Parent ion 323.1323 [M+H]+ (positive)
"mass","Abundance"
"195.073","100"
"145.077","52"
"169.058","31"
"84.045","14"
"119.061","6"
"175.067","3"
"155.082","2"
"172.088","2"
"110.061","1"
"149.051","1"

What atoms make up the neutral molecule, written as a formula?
C15H16F2N4O2
Which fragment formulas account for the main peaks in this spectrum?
195.073 C10H9F2N2+, 169.058 C8H7F2N2+, 84.045 C4H6NO+
Annotation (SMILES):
CC(NC(=O)C1CCC(=O)N1)c1nc2ccccc2n1C(F)F
Instrument:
Bruker timsTOF Pro 2
Which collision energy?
40 eV
Collision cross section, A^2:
174.4
